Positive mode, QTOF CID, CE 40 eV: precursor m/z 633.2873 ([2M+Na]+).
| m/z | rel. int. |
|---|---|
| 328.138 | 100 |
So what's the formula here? C14H19N5O3
Which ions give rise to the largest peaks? 328.138 C14H19N5NaO3+
